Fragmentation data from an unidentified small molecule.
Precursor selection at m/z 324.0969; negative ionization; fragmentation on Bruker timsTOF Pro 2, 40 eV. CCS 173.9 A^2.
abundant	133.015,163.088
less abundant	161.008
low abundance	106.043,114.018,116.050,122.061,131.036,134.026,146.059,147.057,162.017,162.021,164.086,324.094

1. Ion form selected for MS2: [M-H]-
2. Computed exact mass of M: 325.1038
3. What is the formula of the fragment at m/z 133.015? C5H2F3N-
4. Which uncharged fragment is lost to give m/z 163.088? C6H2F3NO
5. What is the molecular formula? C15H14F3N3O2
6. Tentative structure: NCc1ccc2c(c1)OCCN2C(=O)c1c[nH]c(C(F)(F)F)c1
